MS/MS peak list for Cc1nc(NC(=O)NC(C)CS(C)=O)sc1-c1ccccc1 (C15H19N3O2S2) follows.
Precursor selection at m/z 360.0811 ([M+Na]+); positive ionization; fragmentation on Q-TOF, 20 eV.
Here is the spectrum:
144.0464	18	C4H11NNaOS+
170.0254	100	C5H9NNaO2S+
172.0212	6	C10H6NS+
213.0413	5
213.0477	6
360.0833	12	C15H19N3NaO2S2+
